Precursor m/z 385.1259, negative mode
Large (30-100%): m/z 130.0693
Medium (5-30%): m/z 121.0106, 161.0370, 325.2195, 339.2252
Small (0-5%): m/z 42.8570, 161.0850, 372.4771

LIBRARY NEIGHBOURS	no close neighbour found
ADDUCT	[M+HCOO]-
NEUTRAL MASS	340.1279
FORMULA	C16H24N2O2S2
SMILES	CCC1CN(C(=O)NCCS(=O)Cc2ccccc2)CCS1
NAME	2-ethyl-N-(2-phenylmethanesulfinylethyl)thiomorpholine-4-carboxamide
INSTRUMENT	Bruker timsTOF Pro 2
COLLISION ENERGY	40 eV
CCS	190.5
